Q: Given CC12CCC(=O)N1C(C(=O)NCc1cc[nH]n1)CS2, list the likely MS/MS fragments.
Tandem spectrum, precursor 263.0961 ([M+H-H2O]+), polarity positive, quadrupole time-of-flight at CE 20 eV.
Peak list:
HIGH (> 30 %): 183.0594 [C8H11N2OS+] 263.0967 [C12H15N4OS+] | MID (5–30 %): 81.0454 [C4H5N2+] 149.0713 [C8H9N2O+] 155.0642 [C7H11N2S+] 229.1095 [C12H13N4O+] | LOW (≤ 5 %): 138.0372 [C7H8NS+] 182.0506 [C8H10N2OS+] 185.0551
